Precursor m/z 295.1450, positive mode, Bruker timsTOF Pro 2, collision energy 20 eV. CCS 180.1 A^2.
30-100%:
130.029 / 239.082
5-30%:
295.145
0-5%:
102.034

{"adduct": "[M+H]+", "neutral_mass": "294.1368", "candidate_formulas": "C16H23O3P (-2.6 ppm), C18H18N2O2 (+3.0 ppm), C13H24FO4P (-6.5 ppm); 24 CHNOPSFCl formulas within 10 ppm", "formula": "C18H18N2O2", "precursor_ion": "C18H19N2O2+", "smiles": "CC(C)(C)c1ccc(O)c(NC(=O)c2ccc(C#N)cc2)c1", "name": "N-(5-tert-butyl-2-hydroxyphenyl)-4-cyanobenzamide"}
